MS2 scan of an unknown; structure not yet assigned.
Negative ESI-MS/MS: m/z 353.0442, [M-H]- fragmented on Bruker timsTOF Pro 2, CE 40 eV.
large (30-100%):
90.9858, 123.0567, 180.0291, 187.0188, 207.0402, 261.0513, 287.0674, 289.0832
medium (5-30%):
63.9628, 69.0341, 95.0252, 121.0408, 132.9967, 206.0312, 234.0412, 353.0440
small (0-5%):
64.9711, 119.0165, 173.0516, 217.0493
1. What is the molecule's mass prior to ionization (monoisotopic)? 354.0508
2. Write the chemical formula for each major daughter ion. 289.0832 C15H14FN2OS-; 287.0674 C15H12FN2OS-; 261.0513 C13H10FN2OS-; 207.0402 C10H8FN2S-; 90.9858 C2H3O2S-
3. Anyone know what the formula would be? C15H15FN2O3S2
4. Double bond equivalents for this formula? 9
5. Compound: N-[4-(4-fluorophenyl)-5-methyl-1,3-thiazol-2-yl]-1,1-dioxo-1lambda6-thiolane-3-carboxamide
6. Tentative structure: C1CC(C(=O)Nc2nc(-c3ccc(F)cc3)c(C)s2)CS1(=O)=O
